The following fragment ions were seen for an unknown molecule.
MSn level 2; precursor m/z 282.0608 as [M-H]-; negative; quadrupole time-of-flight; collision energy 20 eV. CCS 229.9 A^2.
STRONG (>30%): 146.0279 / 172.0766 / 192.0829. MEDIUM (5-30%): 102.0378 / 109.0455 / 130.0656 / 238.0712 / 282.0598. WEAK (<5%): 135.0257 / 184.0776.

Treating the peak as [M-H]- leaves a neutral of 282.0608 + 1.0073 = 283.0681 Da.
Taking C13H14FNO3S from the 34 candidates at 10 ppm (+0.8 ppm error, RDBE 7).
Sub-formulas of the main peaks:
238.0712 C12H13FNOS-, loss of carbon dioxide (CO2)
192.0829 C11H11FNO-, loss of C2H2O2S
172.0766 C11H10NO-, loss of C2H3FO2S
146.0279 C5H8NO2S-, loss of C8H5FO
109.0455 C7H6F-, loss of C6H7NO3S
102.0378 C4H8NS-, loss of C9H5FO3
Matched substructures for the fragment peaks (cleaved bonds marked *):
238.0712 *C1(NC(=O)Cc2ccccc2F)CCSC1
146.0279 *NC1(C(=O)O)CCSC1
109.0455 *Cc1ccccc1F
102.0378 *NC1(*)CCSC1
Spectrum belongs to 3-[2-(2-fluorophenyl)acetamido]thiolane-3-carboxylic acid (C13H14FNO3S); structure given as O=C(Cc1ccccc1F)NC1(C(=O)O)CCSC1.
